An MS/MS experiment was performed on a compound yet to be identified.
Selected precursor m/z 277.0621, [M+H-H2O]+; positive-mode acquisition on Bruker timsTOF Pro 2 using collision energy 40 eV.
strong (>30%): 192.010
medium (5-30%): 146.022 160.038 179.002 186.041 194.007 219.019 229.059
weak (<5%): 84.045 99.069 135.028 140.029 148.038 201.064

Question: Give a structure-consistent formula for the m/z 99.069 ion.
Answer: C5H9NO+
Question: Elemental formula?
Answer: C11H13F3N2O2S
Question: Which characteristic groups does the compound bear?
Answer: amide; alcohol; thioether; pyridine; trifluoromethyl
Question: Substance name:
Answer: N-(1-hydroxypropan-2-yl)-2-{[5-(trifluoromethyl)pyridin-2-yl]sulfanyl}acetamide
Question: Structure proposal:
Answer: CC(CO)NC(=O)CSc1ccc(C(F)(F)F)cn1
